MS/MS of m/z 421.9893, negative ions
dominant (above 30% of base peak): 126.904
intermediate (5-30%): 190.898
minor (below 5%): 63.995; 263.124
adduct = [M-H]-
formula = C17H14INO4
precursor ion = C17H13INO4-
smiles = c1c(C(C)C)n(-c2ccccc2)c(=O)c2c(O)c(I)c(=O)oc12
name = 4-hydroxy-3-iodo-7-isopropyl-6-phenyl-2H-pyrano[3,2-c]pyridine-2,5(6H)-dione
instrument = Orbitrap ID-X
collision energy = NCE 60%
